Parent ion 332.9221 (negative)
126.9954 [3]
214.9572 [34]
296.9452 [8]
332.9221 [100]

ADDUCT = [M-H]-
CANDIDATE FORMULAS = C12H8Cl2O3S2 (+0.6 ppm), C7H5ClF2N2O5S2 (-0.8 ppm), C8H4Cl2F3N2O3P (+1.5 ppm); 28 CHNOPSFCl formulas within 5 ppm
FORMULA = C12H8Cl2O3S2
SMILES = O=C(CS(=O)(=O)c1ccc(Cl)cc1)c1ccc(Cl)s1
INSTRUMENT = Orbitrap ID-X
COLLISION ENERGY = NCE 20%
